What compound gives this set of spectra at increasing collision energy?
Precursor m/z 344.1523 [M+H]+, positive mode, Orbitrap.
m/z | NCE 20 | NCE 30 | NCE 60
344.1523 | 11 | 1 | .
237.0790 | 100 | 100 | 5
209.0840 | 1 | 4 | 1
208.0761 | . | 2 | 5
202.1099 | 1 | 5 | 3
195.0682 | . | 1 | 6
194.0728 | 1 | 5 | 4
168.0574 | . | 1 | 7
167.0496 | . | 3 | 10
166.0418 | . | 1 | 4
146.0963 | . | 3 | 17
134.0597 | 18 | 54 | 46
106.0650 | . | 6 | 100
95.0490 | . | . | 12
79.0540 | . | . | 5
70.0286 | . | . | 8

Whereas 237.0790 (C12H14ClN2O+) is the most intense fragment under gentle conditions, 106.0650 (C7H8N+) prevails under harsh ones.
Main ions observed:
237.0790 C12H14ClN2O+, 146.0963 C10H12N+, 134.0597 C8H8NO+, 106.0650 C7H8N+
What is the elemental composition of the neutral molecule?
C19H22ClN3O
Structure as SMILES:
Cc1ccc(N2CCN(C(=O)N(C)c3ccccc3)CC2)cc1Cl
